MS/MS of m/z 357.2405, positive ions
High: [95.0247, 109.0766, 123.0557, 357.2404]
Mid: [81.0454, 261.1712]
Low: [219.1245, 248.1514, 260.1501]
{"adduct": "[M+H]+", "candidate_formulas": "C19H28N6O (+2.1 ppm), C18H33ClN4O (-3.0 ppm), C16H32N6OS (-7.3 ppm), C13H33ClN6O3 (+8.3 ppm); 26 CHNOPSFCl formulas within 10 ppm", "formula": "C19H28N6O", "rdbe": "9", "smiles": "CCn1cc(C(=O)N(Cc2nccn2CC)C2CC23CCNCC3)cn1", "instrument": "Bruker timsTOF Pro 2", "collision_energy": "20/40/60 eV combined", "ccs": "188.7"}
